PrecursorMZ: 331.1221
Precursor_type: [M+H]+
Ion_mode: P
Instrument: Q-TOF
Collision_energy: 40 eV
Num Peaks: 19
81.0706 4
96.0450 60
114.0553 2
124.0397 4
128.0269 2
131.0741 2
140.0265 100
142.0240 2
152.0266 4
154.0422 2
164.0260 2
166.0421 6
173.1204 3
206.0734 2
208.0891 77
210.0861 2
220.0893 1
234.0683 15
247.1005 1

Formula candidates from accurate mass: C18H19ClN2O2 (+4.0 ppm), C11H13F3N8O (-4.9 ppm), C15H23Cl2F3 (+5.9 ppm), C12H18N4O7 (-8.3 ppm), C9H18F3N6O2P (-9.9 ppm); 63 CHNOPSFCl formulas within 10 ppm
What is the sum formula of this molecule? C18H19ClN2O2
Suggested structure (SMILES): Cc1cc(CC(=O)N2CC3(CCCC3)c3cccc(Cl)c32)no1
Substance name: 1-{7'-chloro-1',2'-dihydrospiro[cyclopentane-1,3'-indol]-1'-yl}-2-(5-methyl-1,2-oxazol-3-yl)ethan-1-one
